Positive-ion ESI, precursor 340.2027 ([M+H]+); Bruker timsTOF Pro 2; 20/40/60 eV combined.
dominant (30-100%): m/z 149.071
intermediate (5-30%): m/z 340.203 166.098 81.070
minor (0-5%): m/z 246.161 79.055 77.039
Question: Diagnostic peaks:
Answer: 77.039 = phenyl
Question: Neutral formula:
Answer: C20H25N3O2
Question: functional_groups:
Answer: amide, benzene ring, pyrazole
Question: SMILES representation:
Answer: O=C(NC1CCC(Oc2ccccc2)CC1)c1cc2n(n1)CCCC2
